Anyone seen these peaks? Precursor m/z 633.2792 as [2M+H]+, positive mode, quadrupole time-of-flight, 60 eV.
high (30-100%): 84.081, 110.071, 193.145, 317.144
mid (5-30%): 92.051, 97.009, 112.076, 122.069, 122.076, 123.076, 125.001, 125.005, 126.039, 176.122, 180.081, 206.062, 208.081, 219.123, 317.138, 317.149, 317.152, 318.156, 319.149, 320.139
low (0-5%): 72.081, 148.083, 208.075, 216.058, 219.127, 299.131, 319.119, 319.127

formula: C16H20N4OS
fragments: 317.144 C16H21N4OS+; 110.071 C5H8N3+; 84.081 C5H10N+
smiles: Cc1ccc(NC2CCN(C(=O)Cc3cccs3)CC2)nn1
